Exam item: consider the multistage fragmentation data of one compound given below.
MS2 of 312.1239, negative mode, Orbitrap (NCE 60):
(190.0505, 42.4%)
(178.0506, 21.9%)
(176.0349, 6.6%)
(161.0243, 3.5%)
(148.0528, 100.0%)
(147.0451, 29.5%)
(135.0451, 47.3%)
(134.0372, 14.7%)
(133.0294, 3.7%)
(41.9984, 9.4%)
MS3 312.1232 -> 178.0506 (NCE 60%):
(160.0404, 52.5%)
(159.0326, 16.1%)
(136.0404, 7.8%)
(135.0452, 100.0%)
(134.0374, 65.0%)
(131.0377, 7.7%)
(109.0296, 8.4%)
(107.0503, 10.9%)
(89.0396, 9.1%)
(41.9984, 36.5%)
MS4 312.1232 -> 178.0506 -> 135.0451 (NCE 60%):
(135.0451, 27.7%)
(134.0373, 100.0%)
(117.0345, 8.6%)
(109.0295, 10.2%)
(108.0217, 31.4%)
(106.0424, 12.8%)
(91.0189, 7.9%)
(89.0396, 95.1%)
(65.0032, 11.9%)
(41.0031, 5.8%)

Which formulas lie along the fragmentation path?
C18H18NO4- -(C9H10O)-> C9H8NO3- -(CHNO)-> C8H7O2-
Question: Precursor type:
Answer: [M-H]-
Question: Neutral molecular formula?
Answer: C18H19NO4
Question: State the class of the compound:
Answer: Methoxyphenols
Question: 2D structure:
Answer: COc1cc(C=CC(=O)NCCc2ccc(O)cc2)ccc1O
Question: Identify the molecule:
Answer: N-trans-Feruloyltyramine
